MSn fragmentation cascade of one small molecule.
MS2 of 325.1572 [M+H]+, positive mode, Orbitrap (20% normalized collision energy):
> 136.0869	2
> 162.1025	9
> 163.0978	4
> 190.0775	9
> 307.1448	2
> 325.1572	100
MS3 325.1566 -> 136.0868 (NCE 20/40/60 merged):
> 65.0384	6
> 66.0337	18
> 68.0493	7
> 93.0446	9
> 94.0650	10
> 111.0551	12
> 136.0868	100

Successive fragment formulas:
C17H18FN6+ -(C10H8FN3)-> C7H10N3+
{"formula": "C17H17FN6", "smiles": "n1c(C)ccnc1N1CCN(c2ncnc3cc(F)ccc23)CC1"}
